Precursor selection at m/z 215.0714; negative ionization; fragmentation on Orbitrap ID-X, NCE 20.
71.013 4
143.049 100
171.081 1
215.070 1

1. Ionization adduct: [M-H]-
2. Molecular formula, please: C13H12O3
3. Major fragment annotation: 71.013 C3H3O2-
4. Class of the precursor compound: Benzene and substituted derivatives
5. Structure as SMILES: CC(Oc1ccc2ccccc2c1)C(=O)O
